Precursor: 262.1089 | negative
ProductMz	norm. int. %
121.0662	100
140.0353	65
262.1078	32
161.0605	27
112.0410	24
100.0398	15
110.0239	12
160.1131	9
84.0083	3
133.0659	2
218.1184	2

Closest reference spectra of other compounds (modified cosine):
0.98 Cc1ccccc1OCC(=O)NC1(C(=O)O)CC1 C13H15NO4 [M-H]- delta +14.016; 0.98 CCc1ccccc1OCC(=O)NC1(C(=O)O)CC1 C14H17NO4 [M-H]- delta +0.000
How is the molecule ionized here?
[M-H]-
Elemental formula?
C14H17NO4
MS2 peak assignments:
161.0605 C10H9O2-; 140.0353 C6H6NO3-; 121.0662 C8H9O-; 112.0410 C5H6NO2-; 100.0398 C4H6NO2-
Can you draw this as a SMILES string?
Cc1ccc(C)c(OCC(=O)NC2(C(=O)O)CC2)c1
Instrument:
Bruker timsTOF Pro 2
Energy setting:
20 eV
CCS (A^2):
167.4
